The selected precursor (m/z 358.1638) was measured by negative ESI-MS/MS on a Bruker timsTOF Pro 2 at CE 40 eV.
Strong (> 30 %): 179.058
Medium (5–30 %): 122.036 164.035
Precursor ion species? [M-H]-
Which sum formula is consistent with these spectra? C16H21N7O3
Can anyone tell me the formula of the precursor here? C16H20N7O3-
Note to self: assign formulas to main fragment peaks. 179.058 C7H7N4O2-
Candidate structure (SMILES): Cc1nn(C)c(NC(=O)CCn2cnc3c2c(=O)n(C)c(=O)n3C)c1C
